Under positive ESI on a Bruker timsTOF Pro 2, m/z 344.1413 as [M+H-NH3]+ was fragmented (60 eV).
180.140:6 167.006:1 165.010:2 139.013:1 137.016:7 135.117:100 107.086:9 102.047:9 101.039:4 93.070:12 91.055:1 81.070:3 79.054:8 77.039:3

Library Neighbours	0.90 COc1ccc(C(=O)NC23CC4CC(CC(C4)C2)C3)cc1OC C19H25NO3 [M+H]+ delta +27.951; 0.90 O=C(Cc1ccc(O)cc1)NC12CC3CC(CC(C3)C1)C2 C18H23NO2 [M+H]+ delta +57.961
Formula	C20H25ClN2O2
Smiles	NC(=O)CC(NC(=O)C12CC3CC(CC(C3)C1)C2)c1cccc(Cl)c1
